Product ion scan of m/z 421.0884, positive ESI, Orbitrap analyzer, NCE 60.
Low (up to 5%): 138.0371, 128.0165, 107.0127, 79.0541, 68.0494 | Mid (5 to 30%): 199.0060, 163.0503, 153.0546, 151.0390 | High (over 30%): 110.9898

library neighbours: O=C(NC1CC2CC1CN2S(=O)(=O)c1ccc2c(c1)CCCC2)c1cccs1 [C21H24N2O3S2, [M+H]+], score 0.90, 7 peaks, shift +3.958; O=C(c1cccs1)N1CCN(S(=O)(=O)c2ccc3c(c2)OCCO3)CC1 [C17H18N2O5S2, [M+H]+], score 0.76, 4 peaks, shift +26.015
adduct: [M+H]+
formula: C19H20N2O5S2
smiles: O=C(NC1CC2CC1CN2S(=O)(=O)c1ccc2c(c1)OCCO2)c1cccs1
